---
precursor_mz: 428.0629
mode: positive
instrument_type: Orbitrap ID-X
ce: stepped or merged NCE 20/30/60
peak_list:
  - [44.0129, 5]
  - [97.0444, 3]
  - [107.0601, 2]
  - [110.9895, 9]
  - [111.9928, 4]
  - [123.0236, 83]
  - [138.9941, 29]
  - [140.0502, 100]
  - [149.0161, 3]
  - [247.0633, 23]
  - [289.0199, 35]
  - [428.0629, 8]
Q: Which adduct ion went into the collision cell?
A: [M+H]+
Q: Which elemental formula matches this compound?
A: C21H15ClFN3O2S
Q: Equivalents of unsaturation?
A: 15
Q: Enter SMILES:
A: O=C(Nc1ccc(NC(=S)NC(=O)c2ccccc2F)cc1)c1cccc(Cl)c1
